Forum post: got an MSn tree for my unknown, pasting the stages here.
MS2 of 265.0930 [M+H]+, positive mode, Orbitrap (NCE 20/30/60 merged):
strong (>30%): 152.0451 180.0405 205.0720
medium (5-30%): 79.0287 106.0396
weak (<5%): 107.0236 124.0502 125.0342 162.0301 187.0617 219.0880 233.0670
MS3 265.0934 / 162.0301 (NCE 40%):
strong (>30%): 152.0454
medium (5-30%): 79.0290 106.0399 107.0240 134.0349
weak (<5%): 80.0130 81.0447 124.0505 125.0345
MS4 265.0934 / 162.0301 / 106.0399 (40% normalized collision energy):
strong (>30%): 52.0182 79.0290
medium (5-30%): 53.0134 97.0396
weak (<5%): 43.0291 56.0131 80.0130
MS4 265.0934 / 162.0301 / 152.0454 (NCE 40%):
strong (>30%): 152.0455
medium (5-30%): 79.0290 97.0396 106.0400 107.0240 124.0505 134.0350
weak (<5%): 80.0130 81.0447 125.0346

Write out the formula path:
C11H13N4O4+, minus C4H9NO2 gives C7H4N3O2+, minus C2O2 gives C5H4N3+
1. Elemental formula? C11H12N4O4
2. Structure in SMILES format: c12nc(C(=O)NC(C)C(=O)OC)ccc1[nH]c(=O)[nH]2
